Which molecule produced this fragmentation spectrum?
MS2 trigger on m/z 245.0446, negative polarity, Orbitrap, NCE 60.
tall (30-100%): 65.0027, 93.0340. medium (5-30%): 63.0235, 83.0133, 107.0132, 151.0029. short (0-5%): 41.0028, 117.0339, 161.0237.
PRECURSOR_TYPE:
[M-H]-
Which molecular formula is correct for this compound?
C13H10O5
What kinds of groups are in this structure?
ketone, phenol, benzene ring
Structure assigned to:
iriflophenone
What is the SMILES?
O=C(c1ccc(O)cc1)c1c(O)cc(O)cc1O
